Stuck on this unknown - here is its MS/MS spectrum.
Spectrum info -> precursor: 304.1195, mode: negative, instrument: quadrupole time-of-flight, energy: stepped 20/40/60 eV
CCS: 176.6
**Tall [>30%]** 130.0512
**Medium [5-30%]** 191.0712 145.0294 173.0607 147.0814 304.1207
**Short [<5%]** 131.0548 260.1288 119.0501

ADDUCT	[M-H]-
FORMULA	C16H19NO5
SMILES	O=C(O)C1COCCN1C(=O)Cc1ccc2c(c1)CCCO2
